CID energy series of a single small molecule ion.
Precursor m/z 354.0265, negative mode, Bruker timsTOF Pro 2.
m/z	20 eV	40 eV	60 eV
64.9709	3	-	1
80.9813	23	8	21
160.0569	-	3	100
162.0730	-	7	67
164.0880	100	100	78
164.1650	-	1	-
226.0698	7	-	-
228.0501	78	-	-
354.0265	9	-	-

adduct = [M-H]-
formula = C15H14FNO4S2
smiles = Cc1cc(F)c2c(c1)CCCN2S(=O)(=O)c1cc(C(=O)O)cs1
